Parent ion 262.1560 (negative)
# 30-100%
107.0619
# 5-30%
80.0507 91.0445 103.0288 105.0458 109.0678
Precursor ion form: [M-H]-
If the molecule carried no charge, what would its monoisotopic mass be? 263.1634
Predicted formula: C14H21N3O2
Proposed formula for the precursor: C14H20N3O2-
If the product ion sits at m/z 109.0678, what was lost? C7H11N3O
In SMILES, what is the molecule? NCc1cc(C(=O)NC2CCCCC2CO)ccn1
MS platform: Bruker timsTOF Pro 2
Which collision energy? 60 eV
CCS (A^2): 167.3
